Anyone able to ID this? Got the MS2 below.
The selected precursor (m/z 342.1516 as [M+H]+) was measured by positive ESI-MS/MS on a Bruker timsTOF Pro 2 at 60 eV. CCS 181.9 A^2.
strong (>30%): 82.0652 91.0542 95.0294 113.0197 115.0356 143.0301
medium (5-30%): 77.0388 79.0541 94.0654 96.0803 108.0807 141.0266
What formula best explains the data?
C17H21F2NO4
Assigned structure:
C1CC(C2(O)CCN(C(=O)COc3cc(F)cc(F)c3)CC2)CO1
